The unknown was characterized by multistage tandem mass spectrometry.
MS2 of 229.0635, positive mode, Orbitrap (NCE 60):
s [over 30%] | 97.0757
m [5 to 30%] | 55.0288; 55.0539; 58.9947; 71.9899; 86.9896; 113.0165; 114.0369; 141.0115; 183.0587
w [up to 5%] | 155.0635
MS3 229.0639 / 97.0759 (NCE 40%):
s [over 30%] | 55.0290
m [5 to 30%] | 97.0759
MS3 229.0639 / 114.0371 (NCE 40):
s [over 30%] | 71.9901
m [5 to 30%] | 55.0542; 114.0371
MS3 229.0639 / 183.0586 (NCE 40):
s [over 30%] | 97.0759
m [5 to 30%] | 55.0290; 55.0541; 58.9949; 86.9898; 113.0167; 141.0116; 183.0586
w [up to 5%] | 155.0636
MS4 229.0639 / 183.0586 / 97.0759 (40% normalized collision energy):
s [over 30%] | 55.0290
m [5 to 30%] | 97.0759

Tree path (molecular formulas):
C9H13N2O3S+, minus C4H4O3S gives C5H9N2+
C9H13N2O3S+, minus C4H5NO3 gives C5H8NS+
C9H13N2O3S+, minus CH2O2 gives C8H11N2OS+, minus C3H2OS gives C5H9N2+
1. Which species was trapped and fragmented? [M+H]+
2. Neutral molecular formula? C9H12N2O3S
3. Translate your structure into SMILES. N1(C2=NC(=O)C(CC(=O)O)S2)CCCC1
